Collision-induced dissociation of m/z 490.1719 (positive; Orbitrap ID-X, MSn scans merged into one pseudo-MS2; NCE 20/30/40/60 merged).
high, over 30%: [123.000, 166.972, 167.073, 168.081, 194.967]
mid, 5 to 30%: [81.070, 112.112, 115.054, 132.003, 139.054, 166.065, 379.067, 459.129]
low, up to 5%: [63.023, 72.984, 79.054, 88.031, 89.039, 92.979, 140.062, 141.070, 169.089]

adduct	[M+H]+
candidate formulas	C28H28ClN3OS (+0.9 ppm), C27H28N3O2PS (+1.3 ppm), C33H25ClFN (-2.7 ppm), C15H30ClFN7O6P (-4.4 ppm); 156 CHNOPSFCl formulas within 5 ppm
formula	C28H28ClN3OS
precursor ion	C28H29ClN3OS+
class	Organoheterocyclic compounds > Pyridines and derivatives > Phenylpyridines
smiles	CNC1CCC(N(Cc2cccc(-c3ccncc3)c2)C(=O)c2sc3ccccc3c2Cl)CC1
